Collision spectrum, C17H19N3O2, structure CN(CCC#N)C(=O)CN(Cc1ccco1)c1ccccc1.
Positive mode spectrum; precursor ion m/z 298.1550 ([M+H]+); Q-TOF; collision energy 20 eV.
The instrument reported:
strong (>30%): 81.0341 168.0813 186.0922 280.1451
medium (5-30%): 130.0658 230.1295 242.1296 254.1296
